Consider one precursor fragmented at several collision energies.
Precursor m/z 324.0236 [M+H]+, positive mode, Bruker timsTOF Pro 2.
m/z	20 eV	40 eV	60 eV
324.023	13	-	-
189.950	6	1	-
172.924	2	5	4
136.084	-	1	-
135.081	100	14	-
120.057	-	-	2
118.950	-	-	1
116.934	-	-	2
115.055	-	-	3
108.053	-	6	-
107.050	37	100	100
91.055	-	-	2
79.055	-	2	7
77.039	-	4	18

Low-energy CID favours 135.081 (C9H11O+), whereas high-energy CID favours 107.050 (C7H7O+).
Propose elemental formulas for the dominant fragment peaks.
135.081 C9H11O+, 107.050 C7H7O+, 77.039 C6H5+
Give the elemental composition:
C14H14BrNO3
What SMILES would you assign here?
CC(Cc1ccc(O)cc1)NC(=O)c1coc(Br)c1
